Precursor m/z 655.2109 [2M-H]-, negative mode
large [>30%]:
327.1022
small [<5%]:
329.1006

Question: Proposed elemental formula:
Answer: C14H20N2O5S
Question: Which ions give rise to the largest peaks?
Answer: 327.1022 C14H19N2O5S-
Question: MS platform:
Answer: Bruker timsTOF Pro 2
Question: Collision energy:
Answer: 20 eV
Question: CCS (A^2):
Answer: 240.6
